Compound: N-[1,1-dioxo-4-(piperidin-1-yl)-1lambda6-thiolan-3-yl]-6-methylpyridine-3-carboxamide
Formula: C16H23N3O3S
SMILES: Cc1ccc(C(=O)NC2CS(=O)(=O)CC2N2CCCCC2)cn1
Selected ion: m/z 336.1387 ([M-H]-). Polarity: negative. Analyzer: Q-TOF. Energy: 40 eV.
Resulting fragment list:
161.073,100 (C9H9N2O-)
92.051,48 (C6H6N-)
187.089,11 (C11H11N2O-)
134.061,9 (C8H8NO-)
63.963,8 (O2S-)
135.055,8 (C7H7N2O-)
177.065,8
174.060,6 (C7H12NO2S-)
134.067,4
272.174,3 (C16H22N3O-)
251.046,2
CCS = 182.9
